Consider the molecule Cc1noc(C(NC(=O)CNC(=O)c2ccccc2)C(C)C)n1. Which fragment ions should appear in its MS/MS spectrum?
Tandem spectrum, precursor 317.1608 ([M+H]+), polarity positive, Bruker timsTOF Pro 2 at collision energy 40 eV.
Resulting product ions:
mz,intensity,formula
72.081,6,C4H10N+
77.039,19,C6H5+
105.034,100,C7H5O+
134.060,2,C8H8NO+
CCS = 172.1
